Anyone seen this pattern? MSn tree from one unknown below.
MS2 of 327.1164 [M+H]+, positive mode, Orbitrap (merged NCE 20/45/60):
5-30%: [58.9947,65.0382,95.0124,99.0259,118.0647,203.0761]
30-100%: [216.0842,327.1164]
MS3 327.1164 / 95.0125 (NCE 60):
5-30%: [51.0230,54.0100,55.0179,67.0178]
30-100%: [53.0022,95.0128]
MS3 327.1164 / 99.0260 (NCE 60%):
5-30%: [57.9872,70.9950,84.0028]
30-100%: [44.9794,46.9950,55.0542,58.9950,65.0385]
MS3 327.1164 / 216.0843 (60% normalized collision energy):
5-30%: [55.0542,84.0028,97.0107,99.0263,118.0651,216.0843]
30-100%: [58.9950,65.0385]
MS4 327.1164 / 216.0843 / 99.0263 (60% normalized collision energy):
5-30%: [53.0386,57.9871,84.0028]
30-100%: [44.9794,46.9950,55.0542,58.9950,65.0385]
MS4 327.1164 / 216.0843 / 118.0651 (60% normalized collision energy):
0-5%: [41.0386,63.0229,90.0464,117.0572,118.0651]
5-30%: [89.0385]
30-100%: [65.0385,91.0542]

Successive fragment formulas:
C18H19N2O2S+, minus C13H16N2S gives C5H3O2+
C18H19N2O2S+, minus C5H5NO2 gives C13H14NS+
Q: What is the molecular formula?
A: C18H18N2O2S
Q: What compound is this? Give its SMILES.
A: Cc1cccc(-c2nc(C)c(CCNC(=O)c3ccco3)s2)c1
